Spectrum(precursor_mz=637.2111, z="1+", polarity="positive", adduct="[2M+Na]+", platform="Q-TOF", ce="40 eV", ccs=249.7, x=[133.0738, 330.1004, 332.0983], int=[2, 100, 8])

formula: C13H17N5O2S
precursor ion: C26H34N10NaO4S2+
smiles: CCn1cc(S(=O)(=O)Nc2nccc(C3CC3)n2)nc1C
